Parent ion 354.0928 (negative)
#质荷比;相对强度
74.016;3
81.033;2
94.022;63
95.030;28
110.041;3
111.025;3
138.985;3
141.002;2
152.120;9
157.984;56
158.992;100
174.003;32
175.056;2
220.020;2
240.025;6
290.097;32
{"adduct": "[M-H]-", "formula": "C15H18FN3O4S", "fragments": "290.097 C14H16N3O2S-; 174.003 C6H5FNO2S-; 158.992 C6H4FO2S-; 95.030 C6H4F-; 94.022 C6H3F-", "smiles": "CC(C)CCn1ccc(NS(=O)(=O)c2ccc(C(=O)O)c(F)c2)n1", "instrument": "Bruker timsTOF Pro 2", "collision_energy": "40 eV", "ccs": "175.3"}
